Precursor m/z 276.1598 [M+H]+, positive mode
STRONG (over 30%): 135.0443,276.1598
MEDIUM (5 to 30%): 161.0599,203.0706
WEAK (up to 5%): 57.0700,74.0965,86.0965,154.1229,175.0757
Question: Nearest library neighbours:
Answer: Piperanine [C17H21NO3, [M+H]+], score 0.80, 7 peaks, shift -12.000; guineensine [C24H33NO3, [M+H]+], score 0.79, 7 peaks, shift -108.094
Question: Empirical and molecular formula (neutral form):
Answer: C16H21NO3
Question: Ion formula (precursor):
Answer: C16H22NO3+
Question: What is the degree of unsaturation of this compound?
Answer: 7
Question: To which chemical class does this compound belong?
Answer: Organoheterocyclic compounds / Benzodioxoles
Question: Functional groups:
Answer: amide; benzene ring
Question: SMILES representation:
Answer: CC(C)CNC(=O)CCC=Cc1ccc2c(c1)OCO2
Question: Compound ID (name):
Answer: (4E)-N-Isobutyl-5-(1,3-benzodioxol-5-yl)-4-pentenamide
Question: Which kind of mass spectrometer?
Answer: Orbitrap ID-X
Question: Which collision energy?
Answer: NCE 20%
